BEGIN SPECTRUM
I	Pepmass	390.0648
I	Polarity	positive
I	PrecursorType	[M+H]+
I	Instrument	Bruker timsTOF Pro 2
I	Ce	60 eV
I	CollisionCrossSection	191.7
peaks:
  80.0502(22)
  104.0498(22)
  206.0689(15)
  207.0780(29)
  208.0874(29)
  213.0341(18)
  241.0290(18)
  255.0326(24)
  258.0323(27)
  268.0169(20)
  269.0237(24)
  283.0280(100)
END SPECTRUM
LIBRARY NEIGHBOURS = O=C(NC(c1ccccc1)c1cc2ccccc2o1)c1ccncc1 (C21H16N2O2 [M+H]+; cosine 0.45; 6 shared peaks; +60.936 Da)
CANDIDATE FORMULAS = C13H14Cl2FN7O2 (+1.3 ppm), C21H12ClN3O3 (+2.1 ppm), C14H9ClFN9O2 (+6.0 ppm), C9H9ClF5N9O (+9.4 ppm); 181 CHNOPSFCl formulas within 10 ppm
FORMULA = C21H12ClN3O3
FRAGMENTS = 283.0280 C15H8ClN2O2+, 268.0169 C15H7ClNO2+, 255.0326 C14H8ClN2O+, 80.0502 C5H6N+
SMILES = c1(C2c3c(oc4ccc(Cl)cc4c3=O)C(=O)N2c2ccccn2)ccncc1
